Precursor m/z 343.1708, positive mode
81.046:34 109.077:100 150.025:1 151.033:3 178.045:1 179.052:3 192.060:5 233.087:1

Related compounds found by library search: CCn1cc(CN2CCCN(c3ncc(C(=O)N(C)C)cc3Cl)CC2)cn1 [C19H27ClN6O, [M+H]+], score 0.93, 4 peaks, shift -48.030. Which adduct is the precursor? [M+H]+. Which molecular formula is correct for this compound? C17H22N6S. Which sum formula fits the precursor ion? C17H23N6S+. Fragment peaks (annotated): 192.060 C9H10N3S+, 179.052 C8H9N3S+, 109.077 C6H9N2+, 81.046 C4H5N2+. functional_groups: tertiary amine; piperazine; thiophene; pyrazole; pyrimidine. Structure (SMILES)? N1(Cc2cnn(CC)c2)CCN(c2ncnc3sc(C)cc23)CC1. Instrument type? Bruker timsTOF Pro 2. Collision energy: 40 eV. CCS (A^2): 187.0.
